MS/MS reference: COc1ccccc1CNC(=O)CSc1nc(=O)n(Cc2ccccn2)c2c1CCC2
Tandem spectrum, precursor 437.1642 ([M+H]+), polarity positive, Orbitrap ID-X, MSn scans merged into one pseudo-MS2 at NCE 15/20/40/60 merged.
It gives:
30-100%: 300.080 [C15H14N3O2S+]
5-30%: 110.060	215.064	92.049 [C6H6N+]	257.074 [C14H13N2OS+]	93.057 [C6H7N+]	65.038 [C5H5+]	184.099
